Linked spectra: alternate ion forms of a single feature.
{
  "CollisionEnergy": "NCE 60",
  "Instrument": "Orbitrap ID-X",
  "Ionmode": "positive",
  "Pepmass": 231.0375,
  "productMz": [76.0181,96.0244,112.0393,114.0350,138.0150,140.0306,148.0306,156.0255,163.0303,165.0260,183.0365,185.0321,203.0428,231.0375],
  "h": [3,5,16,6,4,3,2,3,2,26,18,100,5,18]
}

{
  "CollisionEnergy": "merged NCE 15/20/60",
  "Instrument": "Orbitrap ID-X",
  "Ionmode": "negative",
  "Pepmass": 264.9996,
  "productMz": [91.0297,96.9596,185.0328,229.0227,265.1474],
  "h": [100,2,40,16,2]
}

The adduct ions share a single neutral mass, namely 230.0302 from 231.0375 as [M+H]+, 230.0302 from 264.9996 as [M+Cl]-.
Give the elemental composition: C9H5F3N2O2. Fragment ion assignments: from the [M+Cl]- precursor, 229.0227 C9H4F3N2O2-; 185.0328 C8H4F3N2-. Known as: 2-(Trifluoromethyl)imidazo[1,2-a]pyridine-8-carboxylic acid. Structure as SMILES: O=C(O)c1cccn2cc(C(F)(F)F)nc12.
